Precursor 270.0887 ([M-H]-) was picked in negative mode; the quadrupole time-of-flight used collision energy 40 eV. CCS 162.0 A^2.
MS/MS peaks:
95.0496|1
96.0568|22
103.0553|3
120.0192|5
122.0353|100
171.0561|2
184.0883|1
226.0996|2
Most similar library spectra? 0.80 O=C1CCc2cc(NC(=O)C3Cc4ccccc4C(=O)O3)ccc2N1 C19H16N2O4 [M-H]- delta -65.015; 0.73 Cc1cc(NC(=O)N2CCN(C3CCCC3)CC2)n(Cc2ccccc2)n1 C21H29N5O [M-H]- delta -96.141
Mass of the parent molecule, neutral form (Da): 271.0957
Which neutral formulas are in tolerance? C14H13N3O3 (+1.1 ppm), C7H19ClN5O2P (-1.9 ppm), C9H22ClN3S2 (+5.9 ppm), C12H10FN7 (-8.1 ppm), C9H19FNO5P (-9.3 ppm); 26 CHNOPSFCl formulas within 10 ppm
Neutral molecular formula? C14H13N3O3
Translate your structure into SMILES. Cc1cc(NC(=O)C2Cc3ccccc3C(=O)O2)[nH]n1
Name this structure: N-(3-methyl-1H-pyrazol-5-yl)-1-oxo-3,4-dihydro-1H-2-benzopyran-3-carboxamide
